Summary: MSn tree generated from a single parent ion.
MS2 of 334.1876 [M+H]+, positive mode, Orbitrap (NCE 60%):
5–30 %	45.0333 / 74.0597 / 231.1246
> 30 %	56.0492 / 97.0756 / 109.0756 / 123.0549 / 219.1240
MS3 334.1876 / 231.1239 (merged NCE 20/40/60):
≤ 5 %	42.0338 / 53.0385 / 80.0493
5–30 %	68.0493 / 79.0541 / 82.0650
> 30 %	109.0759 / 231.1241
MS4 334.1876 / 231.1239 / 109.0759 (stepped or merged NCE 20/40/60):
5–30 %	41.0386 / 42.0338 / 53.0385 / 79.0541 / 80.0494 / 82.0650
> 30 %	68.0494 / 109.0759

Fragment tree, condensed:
C16H24N5O3+, minus C4H9NO2 gives C12H15N4O+, minus C6H6N2O gives C6H9N2+
Formula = C16H23N5O3
Smiles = CCc1cc(=O)n(CC(=O)NCCOC)c(-n2nc(C)cc2C)n1
Name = 2-(2-(3,5-dimethyl-1H-pyrazol-1-yl)-4-ethyl-6-oxopyrimidin-1(6H)-yl)-N-(2-methoxyethyl)acetamide
